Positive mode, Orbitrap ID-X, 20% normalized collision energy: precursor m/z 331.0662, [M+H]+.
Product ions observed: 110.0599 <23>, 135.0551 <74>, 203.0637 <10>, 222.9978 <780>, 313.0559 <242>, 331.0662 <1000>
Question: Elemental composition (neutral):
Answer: C17H15ClN2OS
Question: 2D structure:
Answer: Clc1c(C(=O)NCc2ccccn2)sc2cc(CC)ccc12
